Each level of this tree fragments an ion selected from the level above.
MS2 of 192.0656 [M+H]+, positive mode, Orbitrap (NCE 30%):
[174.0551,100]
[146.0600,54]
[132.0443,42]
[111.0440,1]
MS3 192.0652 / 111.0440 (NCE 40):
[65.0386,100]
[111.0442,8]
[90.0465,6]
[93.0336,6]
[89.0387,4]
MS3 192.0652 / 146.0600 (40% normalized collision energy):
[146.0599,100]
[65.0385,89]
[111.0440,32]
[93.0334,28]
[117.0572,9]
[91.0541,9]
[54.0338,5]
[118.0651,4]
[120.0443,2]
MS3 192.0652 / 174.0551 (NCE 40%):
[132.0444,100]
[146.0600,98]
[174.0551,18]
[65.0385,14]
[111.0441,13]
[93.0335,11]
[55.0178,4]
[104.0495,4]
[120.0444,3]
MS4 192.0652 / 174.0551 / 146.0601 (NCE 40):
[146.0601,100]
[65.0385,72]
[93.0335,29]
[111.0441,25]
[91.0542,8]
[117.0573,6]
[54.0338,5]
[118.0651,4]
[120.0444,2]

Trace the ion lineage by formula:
C10H10NO3+, minus CH2O2 gives C9H8NO+
C10H10NO3+, minus H2O gives C10H8NO2+, minus CO gives C9H8NO+
Formula	C10H9NO3
Smiles	O=C(O)CCc1nc2ccccc2o1
